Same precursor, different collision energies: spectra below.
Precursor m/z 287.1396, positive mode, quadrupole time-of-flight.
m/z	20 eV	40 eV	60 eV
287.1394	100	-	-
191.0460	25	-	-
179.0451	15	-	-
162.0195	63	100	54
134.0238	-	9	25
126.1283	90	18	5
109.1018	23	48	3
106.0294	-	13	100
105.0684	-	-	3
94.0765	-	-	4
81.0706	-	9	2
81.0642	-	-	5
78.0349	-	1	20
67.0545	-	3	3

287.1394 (C16H19N2O3+) dominates at low energy and 106.0294 (C6H4NO+) at high energy.
ADDUCT: [M+H-H2O]+
FRAGMENTS: 191.0460 C9H7N2O3+; 179.0451 C8H7N2O3+; 162.0195 C8H4NO3+; 134.0238 C7H4NO2+; 126.1283 C8H16N+; 109.1018 C8H13+; 106.0294 C6H4NO+; 78.0349 C5H4N+
FORMULA: C16H20N2O4
SMILES: CC1CCC(O)(CNC(=O)c2cccc3oc(=O)[nH]c23)CC1
NAME: N-[(1-hydroxy-4-methylcyclohexyl)methyl]-2-oxo-2,3-dihydro-1,3-benzoxazole-4-carboxamide
